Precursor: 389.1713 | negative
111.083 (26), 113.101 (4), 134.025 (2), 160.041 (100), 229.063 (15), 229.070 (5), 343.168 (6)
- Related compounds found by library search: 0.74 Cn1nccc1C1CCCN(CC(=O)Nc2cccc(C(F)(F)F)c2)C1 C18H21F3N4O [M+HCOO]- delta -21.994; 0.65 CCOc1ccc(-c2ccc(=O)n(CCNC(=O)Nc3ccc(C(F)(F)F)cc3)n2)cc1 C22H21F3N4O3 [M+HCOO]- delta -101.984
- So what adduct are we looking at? [M+HCOO]-
- Molecular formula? C19H24N2O4
- Structural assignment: C1(=O)c2cc(C(=O)NCCOC3CCCCC3C)ccc2C(=O)N1C
- Which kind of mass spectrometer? Bruker timsTOF Pro 2
- CE: 40 eV
- Collision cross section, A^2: 198.2
